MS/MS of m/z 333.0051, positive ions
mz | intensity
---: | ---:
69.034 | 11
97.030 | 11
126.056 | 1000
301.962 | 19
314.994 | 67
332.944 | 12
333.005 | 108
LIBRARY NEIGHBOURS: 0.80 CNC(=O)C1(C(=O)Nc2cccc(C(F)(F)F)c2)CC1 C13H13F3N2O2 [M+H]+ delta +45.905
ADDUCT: [M+H]+
NEUTRAL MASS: 331.9972
FORMULA: C12H11BrF2N2O2
FRAGMENTS: 314.994 C12H10BrF2N2O+; 126.056 C6H8NO2+
RDBE: 7
SMILES: c1c(F)c(Br)cc(NC(=O)C2(C(=O)NC)CC2)c1F
INSTRUMENT: Bruker timsTOF Pro 2
COLLISION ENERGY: 20 eV
CCS: 165.5
